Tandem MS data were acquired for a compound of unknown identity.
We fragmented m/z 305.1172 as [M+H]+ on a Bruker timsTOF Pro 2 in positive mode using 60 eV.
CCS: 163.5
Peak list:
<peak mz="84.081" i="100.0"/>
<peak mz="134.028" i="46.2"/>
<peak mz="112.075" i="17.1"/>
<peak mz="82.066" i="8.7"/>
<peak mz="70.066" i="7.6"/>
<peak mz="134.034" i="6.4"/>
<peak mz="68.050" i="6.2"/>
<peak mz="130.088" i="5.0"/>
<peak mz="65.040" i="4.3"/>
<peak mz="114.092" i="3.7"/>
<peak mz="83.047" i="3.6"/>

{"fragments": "134.028 C4H8NO2S+, 130.088 C6H12NO2+, 112.075 C6H10NO+, 84.081 C5H10N+, 82.066 C5H8N+, 70.066 C4H8N+, 68.050 C4H6N+, 65.040 C5H5+", "formula": "C12H20N2O5S", "groups": "carboxylic acid, amide, sulfonamide, pyrrolidine", "smiles": "C1CN(CCC(=O)N2CCC(C)(C(=O)O)C2)S(=O)(=O)C1"}
